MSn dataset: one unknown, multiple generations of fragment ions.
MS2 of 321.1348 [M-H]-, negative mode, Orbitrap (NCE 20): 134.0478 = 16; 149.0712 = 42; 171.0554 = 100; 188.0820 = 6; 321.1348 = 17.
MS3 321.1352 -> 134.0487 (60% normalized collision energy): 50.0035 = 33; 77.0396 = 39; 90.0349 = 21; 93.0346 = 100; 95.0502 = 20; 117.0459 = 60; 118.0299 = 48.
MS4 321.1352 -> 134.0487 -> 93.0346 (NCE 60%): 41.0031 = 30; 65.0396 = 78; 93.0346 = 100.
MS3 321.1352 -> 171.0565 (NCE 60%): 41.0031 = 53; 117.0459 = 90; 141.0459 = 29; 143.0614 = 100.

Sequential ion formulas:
C18H17N4O2- -(C11H11N2O)-> C7H6N2O- -(CHN2)-> C6H5O-
C18H17N4O2- -(C8H10N2O)-> C10H7N2O-
{"formula": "C18H18N4O2", "smiles": "COc1ccc(C=NNC(=O)CCc2nc3ccccc3[nH]2)cc1"}
